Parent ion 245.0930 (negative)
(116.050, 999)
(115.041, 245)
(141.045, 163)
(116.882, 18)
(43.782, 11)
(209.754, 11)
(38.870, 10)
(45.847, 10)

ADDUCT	[M-H]-
NEUTRAL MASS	246.1004
CANDIDATE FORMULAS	C13H14N2O3 (-0.7 ppm), C5H16ClFN6O2 (-1.8 ppm), C11H13F3N2O (+9.3 ppm); 15 CHNOPSFCl formulas within 10 ppm
FORMULA	C13H14N2O3
FRAGMENTS	141.045 C9H5N2-; 116.050 C8H6N-; 115.041 C5H7O3-
SMILES	CC(CC(=O)O)NC(=O)c1ccc(CC#N)cc1
INSTRUMENT	Bruker timsTOF Pro 2
COLLISION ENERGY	60 eV
CCS	163.2
